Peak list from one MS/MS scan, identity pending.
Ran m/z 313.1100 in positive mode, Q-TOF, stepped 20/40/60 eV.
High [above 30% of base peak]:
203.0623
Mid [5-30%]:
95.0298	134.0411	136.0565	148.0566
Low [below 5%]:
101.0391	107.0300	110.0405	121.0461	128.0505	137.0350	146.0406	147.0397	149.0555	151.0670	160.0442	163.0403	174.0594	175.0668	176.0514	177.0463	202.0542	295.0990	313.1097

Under [M+H]+, neutral M equals 313.1100 - 1.0073 = 312.1027 Da.
Formula: C16H13FN4O2, +1.5 ppm, RDBE 12 (one of 50 candidates at 10 ppm).
Explained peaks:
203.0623 C11H8FN2O+, loss of C5H6N2O
175.0668 C10H8FN2+, loss of C6H6N2O2
160.0442 C9H5FN2+, loss of C7H9N2O2
95.0298 C6H4F+, loss of C10H10N4O2
Fragment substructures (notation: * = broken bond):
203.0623 *C(=O)c1cnn(-c2ccc(F)cc2)c1C
175.0668 *c1cnn(-c2ccc(F)cc2)c1C
160.0442 *c1cnn(-c2ccc(F)cc2)c1*
95.0298 *c1ccc(F)cc1
The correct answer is 1-(4-fluorophenyl)-N-(2-hydroxypyridin-3-yl)-5-methyl-1H-pyrazole-4-carboxamide, C16H13FN4O2, SMILES Cc1c(C(=O)Nc2cccnc2O)cnn1-c1ccc(F)cc1.
